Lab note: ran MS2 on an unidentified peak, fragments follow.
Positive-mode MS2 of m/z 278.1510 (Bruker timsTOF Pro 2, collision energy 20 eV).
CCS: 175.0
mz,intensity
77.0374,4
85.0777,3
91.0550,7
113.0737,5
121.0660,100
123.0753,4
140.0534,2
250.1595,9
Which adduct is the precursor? [M+H]+. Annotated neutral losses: CO (carbon monoxide) to 250.1595. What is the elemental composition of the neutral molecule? C14H19N3O3. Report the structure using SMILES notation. COc1ccc(CNC(=O)CN2CCNC(=O)C2)cc1.
